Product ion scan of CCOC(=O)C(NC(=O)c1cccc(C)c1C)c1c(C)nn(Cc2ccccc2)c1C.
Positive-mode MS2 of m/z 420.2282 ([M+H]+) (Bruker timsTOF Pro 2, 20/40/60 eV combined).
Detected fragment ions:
Strong (over 30%): 91.055 [C7H7+] / 420.229 [C25H30N3O3+] | Medium (5 to 30%): 271.145 [C16H19N2O2+] / 133.065 [C9H9O+] / 187.124 [C12H15N2+] / 105.070 [C8H9+]
CCS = 209.5
